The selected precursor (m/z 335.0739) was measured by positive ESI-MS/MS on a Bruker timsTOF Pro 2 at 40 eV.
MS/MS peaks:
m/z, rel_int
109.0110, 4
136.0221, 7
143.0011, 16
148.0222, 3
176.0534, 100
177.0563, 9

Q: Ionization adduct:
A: [M+H]+
Q: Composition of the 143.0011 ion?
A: C5H4ClN2O+
Q: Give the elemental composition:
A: C15H15ClN4OS
Q: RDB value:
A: 10
Q: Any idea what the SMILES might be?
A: Cn1cc(Cl)c(C(=O)NC(C)(C)c2nc3ccccc3s2)n1
